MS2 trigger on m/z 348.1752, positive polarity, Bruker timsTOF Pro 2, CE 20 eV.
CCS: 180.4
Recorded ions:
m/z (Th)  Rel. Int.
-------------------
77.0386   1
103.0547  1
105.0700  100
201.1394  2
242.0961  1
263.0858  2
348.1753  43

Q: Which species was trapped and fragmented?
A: [M+H]+
Q: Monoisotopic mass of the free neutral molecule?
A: 347.1667
Q: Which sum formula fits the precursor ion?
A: C18H26N3O2S+
Q: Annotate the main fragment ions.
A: 105.0700 C8H9+
Q: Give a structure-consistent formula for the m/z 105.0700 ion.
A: C8H9+
Q: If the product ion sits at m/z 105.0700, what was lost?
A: C10H17N3O2S
Q: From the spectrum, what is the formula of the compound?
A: C18H25N3O2S
Q: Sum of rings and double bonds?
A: 8
Q: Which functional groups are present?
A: sulfonamide, benzene ring, pyrazole
Q: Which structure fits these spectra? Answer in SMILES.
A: CCN(C1CC1)S(=O)(=O)c1c(C)nn(Cc2ccccc2C)c1C
Q: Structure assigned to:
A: N-cyclopropyl-N-ethyl-3,5-dimethyl-1-[(2-methylphenyl)methyl]-1H-pyrazole-4-sulfonamide
